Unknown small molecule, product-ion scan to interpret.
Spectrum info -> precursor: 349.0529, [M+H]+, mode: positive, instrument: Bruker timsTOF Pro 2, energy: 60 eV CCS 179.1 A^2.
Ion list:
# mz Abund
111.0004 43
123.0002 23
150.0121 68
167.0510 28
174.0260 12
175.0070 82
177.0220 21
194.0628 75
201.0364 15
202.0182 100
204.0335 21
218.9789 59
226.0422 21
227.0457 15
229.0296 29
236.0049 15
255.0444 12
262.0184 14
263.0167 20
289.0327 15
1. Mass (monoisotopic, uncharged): 348.0448
2. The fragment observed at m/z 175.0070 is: C7H3N4S+
3. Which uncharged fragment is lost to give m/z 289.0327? C2H4O2
4. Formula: C15H13ClN4O2S
5. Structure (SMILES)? c1(Cl)ccc(-n2ncc3c(SC(C)C(=O)OC)ncnc32)cc1
